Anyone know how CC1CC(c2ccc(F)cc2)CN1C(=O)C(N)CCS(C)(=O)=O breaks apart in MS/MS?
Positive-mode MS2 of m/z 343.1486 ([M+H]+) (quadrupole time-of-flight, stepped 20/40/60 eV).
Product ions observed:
S (over 30%): 180.1188 343.1494
M (5 to 30%): 109.0453 136.0433 138.0718 163.0924
W (up to 5%): 118.0656 135.0611 326.1229
CCS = 185.9
